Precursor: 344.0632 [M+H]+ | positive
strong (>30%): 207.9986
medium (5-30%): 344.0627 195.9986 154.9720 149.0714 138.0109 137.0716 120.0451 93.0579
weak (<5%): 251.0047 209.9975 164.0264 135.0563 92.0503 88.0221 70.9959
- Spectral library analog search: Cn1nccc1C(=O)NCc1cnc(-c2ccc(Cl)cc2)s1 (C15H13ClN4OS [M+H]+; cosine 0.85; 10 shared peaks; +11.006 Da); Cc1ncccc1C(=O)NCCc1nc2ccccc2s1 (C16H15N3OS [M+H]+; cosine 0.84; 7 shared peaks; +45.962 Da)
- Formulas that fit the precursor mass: C17H14ClN3OS (+3.8 ppm), C12H20ClFNO3PS (-4.3 ppm), C8H17ClF3N3O4S (-6.2 ppm), C14H12ClF2N3O3 (+7.0 ppm); 104 CHNOPSFCl formulas within 10 ppm
- Provide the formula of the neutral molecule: C17H14ClN3OS
- Neutral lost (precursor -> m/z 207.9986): C7H8N2O
- Deduced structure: O=C(Cc1cccnc1)NCc1cnc(-c2ccc(Cl)cc2)s1
- Give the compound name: N-{[2-(4-chlorophenyl)-1,3-thiazol-5-yl]methyl}-2-(pyridin-3-yl)acetamide
- Instrument: Bruker timsTOF Pro 2
- Which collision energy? 40 eV
